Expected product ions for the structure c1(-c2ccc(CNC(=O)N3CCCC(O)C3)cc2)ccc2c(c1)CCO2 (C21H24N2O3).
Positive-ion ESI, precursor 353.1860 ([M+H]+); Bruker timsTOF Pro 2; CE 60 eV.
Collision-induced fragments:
# m/z	I(rel)
84.082	43
141.070	26
152.063	20
153.070	24
165.071	206
166.078	141
179.086	21
181.102	32
194.073	33
209.097	1000
Ion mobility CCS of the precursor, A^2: 193.8
